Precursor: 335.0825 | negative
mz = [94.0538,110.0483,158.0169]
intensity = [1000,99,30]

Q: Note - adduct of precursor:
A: [M-H]-
Q: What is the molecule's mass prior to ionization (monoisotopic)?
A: 336.0892
Q: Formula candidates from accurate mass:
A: C14H16N4O4S (+1.6 ppm), C9H14ClF5N6 (+2.7 ppm), C14H17ClN6S (-7.8 ppm), C17H18FO4P (-8.6 ppm); 94 CHNOPSFCl formulas within 10 ppm
Q: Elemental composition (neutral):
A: C14H16N4O4S
Q: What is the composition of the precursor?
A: C14H15N4O4S-
Q: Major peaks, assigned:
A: 94.0538 C5H6N2-
Q: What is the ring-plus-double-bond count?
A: 9
Q: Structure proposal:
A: Cc1n[nH]c(C)c1S(=O)(=O)N1CC(C(N)=O)Oc2ccccc21
Q: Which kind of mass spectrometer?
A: Bruker timsTOF Pro 2
Q: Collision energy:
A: 60 eV
Q: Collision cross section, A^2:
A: 165.6
